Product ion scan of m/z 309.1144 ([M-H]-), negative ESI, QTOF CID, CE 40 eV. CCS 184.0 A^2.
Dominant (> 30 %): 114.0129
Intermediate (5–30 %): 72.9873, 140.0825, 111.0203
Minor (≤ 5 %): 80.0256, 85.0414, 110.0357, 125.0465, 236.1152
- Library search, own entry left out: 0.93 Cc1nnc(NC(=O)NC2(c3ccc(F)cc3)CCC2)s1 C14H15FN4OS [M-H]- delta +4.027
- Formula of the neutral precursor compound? C12H18N6O2S
- Peak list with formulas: 114.0129 C3H4N3S-, 85.0414 C3H5N2O-, 80.0256 C3H2N3-
- Connectivity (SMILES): Cc1nnc(NC(=O)NC(C)c2nc(C(C)(C)C)no2)s1
